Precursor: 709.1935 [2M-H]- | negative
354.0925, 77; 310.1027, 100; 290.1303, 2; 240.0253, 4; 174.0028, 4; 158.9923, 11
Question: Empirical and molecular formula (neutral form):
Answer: C15H18FN3O4S
Question: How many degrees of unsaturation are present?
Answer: 8
Question: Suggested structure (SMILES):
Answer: CC(C)CCn1ccc(NS(=O)(=O)c2ccc(C(=O)O)c(F)c2)n1
Question: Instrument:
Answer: Bruker timsTOF Pro 2
Question: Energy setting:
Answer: 40 eV
Question: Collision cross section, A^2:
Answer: 244.1
